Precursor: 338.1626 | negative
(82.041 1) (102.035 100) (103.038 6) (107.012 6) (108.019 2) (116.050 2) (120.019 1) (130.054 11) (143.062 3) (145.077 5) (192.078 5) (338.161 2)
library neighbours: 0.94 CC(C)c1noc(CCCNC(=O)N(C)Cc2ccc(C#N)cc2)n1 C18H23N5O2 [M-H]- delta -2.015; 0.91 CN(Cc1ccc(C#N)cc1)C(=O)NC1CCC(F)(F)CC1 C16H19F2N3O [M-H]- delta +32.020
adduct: [M-H]-
formula: C18H21N5O2
fragments: 192.078 C9H10N3O2-; 145.077 C9H9N2-; 130.054 C8H6N2-; 102.035 C7H4N-
groups: nitrile, urea, benzene ring, pyrazole
smiles: CN(Cc1ccc(C#N)cc1)C(=O)Nc1ccnn1CC1CCOC1
instrument: Bruker timsTOF Pro 2
collision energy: 40 eV
ccs: 184.8
